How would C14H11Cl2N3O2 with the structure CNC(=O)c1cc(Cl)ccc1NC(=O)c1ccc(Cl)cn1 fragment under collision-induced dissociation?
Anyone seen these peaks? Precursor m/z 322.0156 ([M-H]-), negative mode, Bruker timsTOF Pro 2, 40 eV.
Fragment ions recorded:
strong [above 30% of base peak]: 151.9905 [C7H3ClNO-] 209.0122 [C9H6ClN2O2-] 241.0175 [C13H6ClN2O-] 268.0289 [C14H7ClN3O-] 301.9903
medium [5-30%]: 116.0130 [C7H2NO-] 151.0067 [C7H4ClN2-] 236.9991 [C11H7Cl2N2-] 264.9948 [C12H7Cl2N2O-] 266.0129 276.9951 [C13H7Cl2N2O-] 304.0055 [C14H8Cl2N3O-]
weak [below 5%]: 204.0575 [C13H6N3-] 229.0165 [C12H6ClN2O-] 232.0521 [C14H6N3O-] 242.0118 [C12H5ClN3O-]
CCS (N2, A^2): 168.8
